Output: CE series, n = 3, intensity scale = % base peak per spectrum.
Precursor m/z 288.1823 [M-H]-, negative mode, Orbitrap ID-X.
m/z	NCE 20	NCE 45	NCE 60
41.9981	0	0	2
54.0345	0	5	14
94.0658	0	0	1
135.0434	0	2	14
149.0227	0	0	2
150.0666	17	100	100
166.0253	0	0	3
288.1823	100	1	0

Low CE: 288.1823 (C15H22N5O-) most intense. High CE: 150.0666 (C7H8N3O-) most intense.
Fragments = 150.0666 C7H8N3O-, 135.0434 C6H5N3O-
Formula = C15H23N5O
Smiles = CCc1[nH]nc(NC(=O)c2cc(C(C)(C)C)nn2C)c1C
